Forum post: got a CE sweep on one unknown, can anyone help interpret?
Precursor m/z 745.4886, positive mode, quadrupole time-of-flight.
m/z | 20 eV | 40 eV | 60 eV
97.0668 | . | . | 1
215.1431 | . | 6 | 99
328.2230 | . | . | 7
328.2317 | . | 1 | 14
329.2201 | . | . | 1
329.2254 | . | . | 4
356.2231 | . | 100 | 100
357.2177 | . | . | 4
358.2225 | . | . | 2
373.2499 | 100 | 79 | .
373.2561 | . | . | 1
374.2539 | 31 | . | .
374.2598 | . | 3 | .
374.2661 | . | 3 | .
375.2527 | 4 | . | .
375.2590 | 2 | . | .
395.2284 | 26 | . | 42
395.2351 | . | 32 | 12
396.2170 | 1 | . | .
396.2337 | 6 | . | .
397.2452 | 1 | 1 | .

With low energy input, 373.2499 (C22H33N2O3+) is the prominent product ion; with high energy input, 356.2231 (C22H30NO3+) is.
How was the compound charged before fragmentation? [2M+H]+. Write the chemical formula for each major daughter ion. 373.2499 C22H33N2O3+; 356.2231 C22H30NO3+; 215.1431 C15H19O+. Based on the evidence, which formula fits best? C22H32N2O3. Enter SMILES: CC1(C)CCC(C)(C)c2cc(C(=O)NCC3(C(N)=O)CCOCC3)ccc21.
